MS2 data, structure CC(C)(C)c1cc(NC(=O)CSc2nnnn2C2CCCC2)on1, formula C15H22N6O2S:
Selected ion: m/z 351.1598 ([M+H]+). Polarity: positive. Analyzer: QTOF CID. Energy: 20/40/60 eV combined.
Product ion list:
# abundant, over 30%
115.0063,141.1027,143.0027,167.0821,185.0747,211.0656,213.0698,227.0351,351.1603
# less abundant, 5 to 30%
110.0606,283.0974,295.0979
CCS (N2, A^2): 191.9
